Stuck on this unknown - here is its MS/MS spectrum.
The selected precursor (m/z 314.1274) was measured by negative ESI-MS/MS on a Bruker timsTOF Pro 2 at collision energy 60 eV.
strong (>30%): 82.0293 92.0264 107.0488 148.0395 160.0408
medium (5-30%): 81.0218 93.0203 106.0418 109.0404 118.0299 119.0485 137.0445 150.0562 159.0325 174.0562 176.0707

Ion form [M-H]-; neutral M computed as 314.1274 + 1.0073 = 315.1347.
Of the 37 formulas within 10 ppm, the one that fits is C15H17N5O3 (+4.9 ppm, RDBE 10).
Peak-by-peak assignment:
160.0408 C9H6NO2-, loss of C6H10N4O
150.0562 C8H8NO2-, loss of C7H8N4O
118.0299 C7H4NO-, loss of C8H12N4O2
109.0404 C5H5N2O-, loss of C10H11N3O2
82.0293 C4H4NO-, loss of C11H12N4O2
Each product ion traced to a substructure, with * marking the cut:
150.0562 *N(*)C(=O)c1cccc(OC)c1
Confirmed: COc1cccc(C(=O)N2CCN(C(=O)c3c[nH]nn3)CC2)c1 (C15H17N5O3).
